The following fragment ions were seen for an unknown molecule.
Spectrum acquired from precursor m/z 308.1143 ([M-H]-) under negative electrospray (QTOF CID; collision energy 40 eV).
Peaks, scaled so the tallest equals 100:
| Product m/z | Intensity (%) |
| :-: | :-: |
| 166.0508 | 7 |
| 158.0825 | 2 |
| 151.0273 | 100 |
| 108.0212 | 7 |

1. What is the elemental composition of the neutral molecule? C15H19NO6
2. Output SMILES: COc1ccc(O)c(C(=O)NCC2(C(=O)O)CCOCC2)c1
